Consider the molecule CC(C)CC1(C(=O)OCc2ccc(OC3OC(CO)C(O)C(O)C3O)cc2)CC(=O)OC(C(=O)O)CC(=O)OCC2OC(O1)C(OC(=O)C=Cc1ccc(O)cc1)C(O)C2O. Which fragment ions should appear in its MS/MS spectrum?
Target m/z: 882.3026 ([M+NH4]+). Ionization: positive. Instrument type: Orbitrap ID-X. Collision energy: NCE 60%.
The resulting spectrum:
+++ (>30%)	107.049 [C7H7O+] / 147.044 [C9H7O2+]
++ (5-30%)	65.038 [C5H5+] / 91.054 [C7H7+] / 95.049 [C6H7O+] / 119.049 [C8H7O+]
+ (<5%)	79.054
